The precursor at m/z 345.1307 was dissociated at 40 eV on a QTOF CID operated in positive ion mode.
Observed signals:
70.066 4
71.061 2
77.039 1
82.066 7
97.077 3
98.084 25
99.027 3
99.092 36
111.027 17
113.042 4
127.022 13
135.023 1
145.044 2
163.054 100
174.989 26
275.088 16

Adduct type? [M+H]+. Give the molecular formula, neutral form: C15H24N2O3S2. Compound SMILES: Cc1cc(C)c(S(=O)(=O)N2CCCN(C(=O)C(C)C)CC2)s1.
